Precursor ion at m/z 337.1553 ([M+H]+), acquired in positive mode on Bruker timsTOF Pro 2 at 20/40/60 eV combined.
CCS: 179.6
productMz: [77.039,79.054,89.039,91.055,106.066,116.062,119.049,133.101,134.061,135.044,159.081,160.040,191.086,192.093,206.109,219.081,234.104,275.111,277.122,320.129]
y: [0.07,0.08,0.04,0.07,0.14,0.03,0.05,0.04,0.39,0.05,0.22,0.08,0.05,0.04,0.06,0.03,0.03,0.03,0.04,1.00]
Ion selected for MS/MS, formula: C20H21N2O3+. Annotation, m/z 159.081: C11H11O+. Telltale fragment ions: 91.055 = benzyl/tropylium, 77.039 = phenyl. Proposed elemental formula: C20H20N2O3. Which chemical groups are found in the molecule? amide, benzene ring, furan. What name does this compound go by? 3-{[2-(6,7-dimethyl-1-benzofuran-3-yl)acetamido]methyl}benzamide. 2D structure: Cc1ccc2c(CC(=O)NCc3cccc(C(N)=O)c3)coc2c1C.
